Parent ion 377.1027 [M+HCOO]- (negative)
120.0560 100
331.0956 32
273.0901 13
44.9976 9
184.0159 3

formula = C16H17ClN4O2
precursor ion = C17H18ClN4O4-
smiles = Cc1cc2n(CCNC(=O)COc3ccc(Cl)cc3)ccn2n1
instrument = Orbitrap ID-X
collision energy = NCE 20%
